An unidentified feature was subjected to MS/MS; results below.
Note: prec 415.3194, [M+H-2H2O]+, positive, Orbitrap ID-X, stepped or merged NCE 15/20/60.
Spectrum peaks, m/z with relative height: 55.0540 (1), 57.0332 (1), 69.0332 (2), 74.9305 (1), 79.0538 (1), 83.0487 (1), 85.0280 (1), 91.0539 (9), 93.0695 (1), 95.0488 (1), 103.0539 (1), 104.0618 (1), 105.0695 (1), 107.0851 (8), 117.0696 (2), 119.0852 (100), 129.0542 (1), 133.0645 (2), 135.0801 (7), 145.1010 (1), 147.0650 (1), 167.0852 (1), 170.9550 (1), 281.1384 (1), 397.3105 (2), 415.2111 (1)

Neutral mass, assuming [M+H-2H2O]+: 415.3194 + 35.0139 = 450.3333 Da.
Got 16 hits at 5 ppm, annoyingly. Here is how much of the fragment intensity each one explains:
C25H45F3O3 +2.6 ppm, 91%
C27H46O5 -2.8 ppm, 96%
C23H42N6O3 +3.1 ppm, 95%
C20H46N6O3S -4.3 ppm, 92%
The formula C27H46O5 best accounts for the observed fragments, at -2.8 ppm and RDBE 5.
What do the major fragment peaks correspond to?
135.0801 C9H11O+, loss of C18H32O2
119.0852 C9H11+, loss of C18H32O3
107.0851 C8H11+, loss of C19H32O3
91.0539 C7H7+, loss of C20H36O3
Final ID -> CCC1C(O)C2C(CC(O)C3(C)C(C(C)CC(C)C(=O)O)CCC23)C2(C)CCC(O)CC12 | C27H46O5
Class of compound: Bile acids, alcohols and derivatives
